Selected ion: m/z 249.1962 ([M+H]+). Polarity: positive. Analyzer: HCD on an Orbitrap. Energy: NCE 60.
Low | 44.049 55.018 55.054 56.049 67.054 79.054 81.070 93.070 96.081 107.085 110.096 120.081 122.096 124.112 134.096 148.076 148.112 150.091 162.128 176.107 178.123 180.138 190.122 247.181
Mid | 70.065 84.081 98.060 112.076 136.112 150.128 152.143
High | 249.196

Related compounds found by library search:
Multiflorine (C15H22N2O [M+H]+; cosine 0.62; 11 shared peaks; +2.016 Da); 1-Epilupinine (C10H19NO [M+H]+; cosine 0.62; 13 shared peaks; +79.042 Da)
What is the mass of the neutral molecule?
248.1889
Chemical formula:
C15H24N2O
Any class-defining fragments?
84.081 = tetrahydropyridinium (piperidine type)
What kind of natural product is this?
Alkaloids / Lysine alkaloids / Quinolizidine alkaloids
2D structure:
O=C1CCCC2C3CCCN4CCCC(CN12)C34
Identified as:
Sophoridine
